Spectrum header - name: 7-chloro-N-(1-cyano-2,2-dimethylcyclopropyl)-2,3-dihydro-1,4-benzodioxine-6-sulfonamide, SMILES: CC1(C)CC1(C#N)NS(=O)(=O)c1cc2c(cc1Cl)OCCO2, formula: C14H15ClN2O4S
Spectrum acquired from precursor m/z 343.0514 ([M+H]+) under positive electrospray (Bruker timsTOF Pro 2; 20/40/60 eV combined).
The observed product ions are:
92.0497;30 = C6H6N+
95.0624;56
109.0771;194 = C6H9N2+
110.0850;51 = C6H10N2+
112.9792;256 = C5H2ClO+
140.0010;37
140.9741;827 = C6H2ClO2+
151.0397;24
157.0059;54 = C7H6ClO2+
169.0060;1000
183.0661;20
184.9999;182
232.9670;360 = C8H6ClO4S+
Ion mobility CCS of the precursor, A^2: 250.6
